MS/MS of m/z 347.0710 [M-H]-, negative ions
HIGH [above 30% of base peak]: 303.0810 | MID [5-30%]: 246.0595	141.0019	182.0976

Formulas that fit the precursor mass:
C16H16N2O5S (+0.8 ppm), C22H11F3O (+6.0 ppm), C11H20Cl2F2N4S (+8.3 ppm); 113 CHNOPSFCl formulas within 10 ppm
Give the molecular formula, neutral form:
C16H16N2O5S
Identify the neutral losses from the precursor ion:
CO2 (carbon dioxide) to 303.0810
Putative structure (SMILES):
CNC(=O)c1ccc(S(=O)(=O)Nc2cccc(CC(=O)O)c2)cc1
MS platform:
Bruker timsTOF Pro 2
Collision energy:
20 eV
CCS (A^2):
170.8
